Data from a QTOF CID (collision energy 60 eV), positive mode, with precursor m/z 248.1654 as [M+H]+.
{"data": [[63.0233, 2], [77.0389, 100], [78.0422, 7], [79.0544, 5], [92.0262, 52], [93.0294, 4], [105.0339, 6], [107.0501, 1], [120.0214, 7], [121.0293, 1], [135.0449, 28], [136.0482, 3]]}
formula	C15H21NO2
smiles	O=C(NCC1CCCCC1)c1ccccc1OC
name	N-(cyclohexylmethyl)-2-methoxybenzamide
